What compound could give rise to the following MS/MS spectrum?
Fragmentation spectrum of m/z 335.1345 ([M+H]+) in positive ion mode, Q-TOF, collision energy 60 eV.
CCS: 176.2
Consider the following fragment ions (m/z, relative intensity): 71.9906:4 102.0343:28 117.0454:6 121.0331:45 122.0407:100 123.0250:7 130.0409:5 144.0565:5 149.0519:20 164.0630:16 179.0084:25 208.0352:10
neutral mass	334.1264
formula	C16H19FN4OS
groups	amide, thioether, benzene ring, aryl fluoride
smiles	CNC(=O)CSc1nnc(-c2ccccc2F)n1C1CCCC1
name	2-{[4-cyclopentyl-5-(2-fluorophenyl)-4H-1,2,4-triazol-3-yl]sulfanyl}-N-methylacetamide
